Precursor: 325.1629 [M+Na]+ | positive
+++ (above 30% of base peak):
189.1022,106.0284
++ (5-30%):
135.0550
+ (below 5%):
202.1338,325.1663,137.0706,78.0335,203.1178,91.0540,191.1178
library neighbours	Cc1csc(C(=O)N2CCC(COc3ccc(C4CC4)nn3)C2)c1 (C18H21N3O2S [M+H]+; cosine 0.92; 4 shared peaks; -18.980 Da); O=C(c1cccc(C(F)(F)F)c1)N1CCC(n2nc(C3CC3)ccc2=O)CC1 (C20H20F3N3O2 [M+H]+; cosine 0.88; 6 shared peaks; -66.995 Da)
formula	C16H22N4O2
precursor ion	C16H22N4NaO2+
fragments	202.1338 C12H16N3+; 189.1022 C11H13N2O+; 137.0706 C7H9N2O+; 135.0550 C7H7N2O+; 106.0284 C6H4NO+
instrument	Orbitrap ID-X
collision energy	30% (normalized)
